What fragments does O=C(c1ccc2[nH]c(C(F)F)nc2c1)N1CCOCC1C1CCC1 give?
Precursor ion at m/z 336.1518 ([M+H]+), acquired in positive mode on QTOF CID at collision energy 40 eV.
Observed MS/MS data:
INTENSE:
195.0374 [C9H5F2N2O+]
MODERATE:
167.0425 [C8H5F2N2+] 175.0312
FAINT:
238.0793 [C11H10F2N3O+]
